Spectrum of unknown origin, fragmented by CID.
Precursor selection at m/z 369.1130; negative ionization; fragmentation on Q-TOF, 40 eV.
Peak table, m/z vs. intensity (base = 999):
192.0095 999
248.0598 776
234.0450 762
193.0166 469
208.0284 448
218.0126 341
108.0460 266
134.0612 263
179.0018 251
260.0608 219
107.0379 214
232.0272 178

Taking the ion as [M-H]-, the neutral mass is 369.1130 + 1.0073 = 370.1203 Da.
Of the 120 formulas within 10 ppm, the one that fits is C19H19ClN4O2 (+1.7 ppm, RDBE 12).
Fragment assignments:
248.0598 C12H11ClN3O-, loss of C7H7NO
234.0450 C11H9ClN3O-, loss of C8H9NO
218.0126 C10H5ClN3O-, loss of C9H13NO
208.0284 C9H7ClN3O-, loss of C10H11NO
108.0460 C6H6NO-, loss of C13H12ClN3O
The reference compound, O=c1[nH]c(CN2CCN(c3ccccc3O)CC2)nc2cc(Cl)ccc12, has the formula C19H19ClN4O2.
Isomeric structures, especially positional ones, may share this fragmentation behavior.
